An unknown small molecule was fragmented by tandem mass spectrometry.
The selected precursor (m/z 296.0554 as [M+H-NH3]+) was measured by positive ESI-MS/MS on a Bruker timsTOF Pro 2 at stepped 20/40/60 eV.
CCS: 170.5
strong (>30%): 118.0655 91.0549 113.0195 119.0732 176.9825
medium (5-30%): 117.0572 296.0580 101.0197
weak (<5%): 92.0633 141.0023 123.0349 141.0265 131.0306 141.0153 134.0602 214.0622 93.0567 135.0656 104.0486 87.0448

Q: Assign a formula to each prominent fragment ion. 119.0732 C8H9N+, 118.0655 C8H8N+, 113.0195 C6H3F2+. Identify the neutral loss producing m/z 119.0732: C6H3F2O2S. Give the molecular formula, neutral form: C14H14F2N2O2S. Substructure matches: primary amine; sulfonamide; benzene ring; aryl fluoride. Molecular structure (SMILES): c1(F)ccc(F)c(S(=O)(=O)NCC(N)c2ccccc2)c1.
